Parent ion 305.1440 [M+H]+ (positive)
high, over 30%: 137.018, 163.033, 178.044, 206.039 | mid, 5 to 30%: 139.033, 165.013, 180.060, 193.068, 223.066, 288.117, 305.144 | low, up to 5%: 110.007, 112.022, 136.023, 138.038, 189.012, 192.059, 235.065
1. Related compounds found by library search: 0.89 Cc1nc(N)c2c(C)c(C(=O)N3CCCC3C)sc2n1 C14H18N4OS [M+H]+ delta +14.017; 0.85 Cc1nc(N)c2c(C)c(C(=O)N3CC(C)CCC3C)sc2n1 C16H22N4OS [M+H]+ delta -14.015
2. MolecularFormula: C15H20N4OS
3. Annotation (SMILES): Cc1nc(N)c2c(C)c(C(=O)NCCCC3CC3)sc2n1
4. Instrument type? Bruker timsTOF Pro 2
5. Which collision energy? 40 eV
6. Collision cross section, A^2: 181.7
